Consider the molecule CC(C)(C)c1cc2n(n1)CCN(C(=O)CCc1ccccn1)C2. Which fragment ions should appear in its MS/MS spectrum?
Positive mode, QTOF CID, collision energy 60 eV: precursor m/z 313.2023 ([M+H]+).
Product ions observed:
TALL, over 30%: m/z 106.066 [C7H8N+]
MEDIUM, 5 to 30%: m/z 78.034 [C5H4N+],134.061 [C8H8NO+]
SHORT, up to 5%: m/z 77.039 [C6H5+],79.055
Collision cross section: 187.1
